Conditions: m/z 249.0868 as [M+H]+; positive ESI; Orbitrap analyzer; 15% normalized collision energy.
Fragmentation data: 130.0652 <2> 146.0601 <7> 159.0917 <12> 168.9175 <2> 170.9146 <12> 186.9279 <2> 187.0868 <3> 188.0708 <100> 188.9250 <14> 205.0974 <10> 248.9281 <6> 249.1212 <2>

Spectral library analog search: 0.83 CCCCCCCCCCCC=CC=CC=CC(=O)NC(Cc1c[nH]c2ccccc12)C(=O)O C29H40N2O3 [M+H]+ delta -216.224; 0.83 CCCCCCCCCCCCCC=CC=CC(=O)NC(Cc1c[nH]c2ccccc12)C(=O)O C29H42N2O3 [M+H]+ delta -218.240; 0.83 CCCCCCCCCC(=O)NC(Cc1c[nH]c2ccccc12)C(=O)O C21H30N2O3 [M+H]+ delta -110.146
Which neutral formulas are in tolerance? C10H14F2N2OS (+0.1 ppm), C12H12N2O4 (-0.7 ppm), C12H18ClFS (-2.6 ppm), C7H12F4N2O3 (+4.5 ppm); 9 CHNOPSFCl formulas within 5 ppm
What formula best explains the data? C12H12N2O4
Main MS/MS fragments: 205.0974 C11H13N2O2+; 188.0708 C11H10NO2+; 187.0868 C11H11N2O+; 159.0917 C10H11N2+; 146.0601 C9H8NO+
